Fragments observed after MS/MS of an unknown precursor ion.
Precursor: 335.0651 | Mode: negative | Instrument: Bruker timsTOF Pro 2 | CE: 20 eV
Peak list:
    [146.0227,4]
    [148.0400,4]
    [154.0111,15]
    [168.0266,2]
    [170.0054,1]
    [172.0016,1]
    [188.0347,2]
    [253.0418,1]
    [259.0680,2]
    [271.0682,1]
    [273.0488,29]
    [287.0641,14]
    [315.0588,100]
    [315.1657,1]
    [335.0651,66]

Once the [M-H]- adduct is accounted for, M = 335.0651 + 1.0073 = 336.0724 Da.
111 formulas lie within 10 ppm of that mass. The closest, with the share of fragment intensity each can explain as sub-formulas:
C16H11F3N2O3 +0.6 ppm, 99%
C11H9FN8O4 -2.1 ppm, 99%
C13H12F4N2O4 -2.8 ppm, 99%
Fragment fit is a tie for C16H11F3N2O3 and C11H9FN8O4. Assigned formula C16H11F3N2O3 (+0.6 ppm, RDBE 11).
Explaining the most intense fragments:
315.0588 C16H9F2N2O3-, loss of hydrogen fluoride (FH)
287.0641 C15H9F2N2O2-, loss of CHFO
154.0111 C7H2F2NO-, loss of C9H8FNO2
148.0400 C8H6NO2-, loss of C8H4F3NO
146.0227 C6H3F3N-, loss of C10H7NO3
We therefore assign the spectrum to O=C(CN1C(=O)COc2ccccc21)Nc1ccc(F)c(F)c1F, a compound of formula C16H11F3N2O3.
